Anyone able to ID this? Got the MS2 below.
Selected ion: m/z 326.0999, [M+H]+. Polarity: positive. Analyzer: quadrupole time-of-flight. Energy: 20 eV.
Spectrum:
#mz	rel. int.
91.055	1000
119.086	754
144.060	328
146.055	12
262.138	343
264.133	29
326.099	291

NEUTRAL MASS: 325.0919
PRECURSOR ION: C14H20N3O2S2+
FORMULA: C14H19N3O2S2
RDBE: 7
SMILES: CC(C)c1nnc(NS(=O)(=O)CC(C)c2ccccc2)s1
